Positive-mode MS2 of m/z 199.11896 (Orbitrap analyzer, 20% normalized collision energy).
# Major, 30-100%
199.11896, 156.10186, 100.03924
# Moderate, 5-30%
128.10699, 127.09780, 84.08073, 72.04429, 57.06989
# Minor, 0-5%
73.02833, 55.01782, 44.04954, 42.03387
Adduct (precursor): [M+H]+. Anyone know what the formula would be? C8H14N4O2. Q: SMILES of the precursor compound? CC(C(=O)O)n1nnnc1C(C)(C)C.
